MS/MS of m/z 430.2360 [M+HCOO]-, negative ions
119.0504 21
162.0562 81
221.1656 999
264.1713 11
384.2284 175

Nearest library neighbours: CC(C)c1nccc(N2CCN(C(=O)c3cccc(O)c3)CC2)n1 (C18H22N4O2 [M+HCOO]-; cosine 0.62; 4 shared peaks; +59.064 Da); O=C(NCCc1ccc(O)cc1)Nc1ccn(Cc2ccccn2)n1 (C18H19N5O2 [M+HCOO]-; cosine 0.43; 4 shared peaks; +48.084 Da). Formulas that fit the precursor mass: C17H34F3N3OS (+0.9 ppm), C22H31N3O3 (+3.3 ppm), C15H28FN9O2 (+7.3 ppm), C22H34ClF2N (+7.8 ppm), C15H36FN5OS2 (+8.5 ppm); 43 CHNOPSFCl formulas within 10 ppm. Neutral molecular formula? C22H31N3O3. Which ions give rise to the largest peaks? 384.2284 C22H30N3O3-, 221.1656 C13H21N2O-, 162.0562 C9H8NO2-. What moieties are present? amide, phenol, urea, benzene ring. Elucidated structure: CC(=O)NC1(CNC(=O)NCCc2ccc(O)cc2)C2CC3CC(C2)CC1C3. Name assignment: N-{2-[({[2-(4-hydroxyphenyl)ethyl]carbamoyl}amino)methyl]adamantan-2-yl}acetamide. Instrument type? Bruker timsTOF Pro 2. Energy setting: 40 eV. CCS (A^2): 196.1.
